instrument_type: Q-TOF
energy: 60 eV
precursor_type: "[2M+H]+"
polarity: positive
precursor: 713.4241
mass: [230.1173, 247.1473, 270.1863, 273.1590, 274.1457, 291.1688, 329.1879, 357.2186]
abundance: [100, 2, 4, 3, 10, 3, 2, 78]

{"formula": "C21H28N2O3", "fragments": "357.2186 C21H29N2O3+; 274.1457 C16H20NO3+; 230.1173 C14H16NO2+", "smiles": "C1CN(C(=O)c2cccc(NC(=O)C3CCCCC3)c2)CC2(CCC2)O1"}
